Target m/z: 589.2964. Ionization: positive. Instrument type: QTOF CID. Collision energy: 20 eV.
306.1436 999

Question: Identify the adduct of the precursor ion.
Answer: [2M+Na]+
Question: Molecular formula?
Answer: C13H21N3O4
